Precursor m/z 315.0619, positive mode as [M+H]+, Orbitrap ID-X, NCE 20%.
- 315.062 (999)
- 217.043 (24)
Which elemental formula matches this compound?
C16H14N2OS2
Canonical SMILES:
O=C(Cc1ccsc1)NCc1ccnc(-c2cccs2)c1
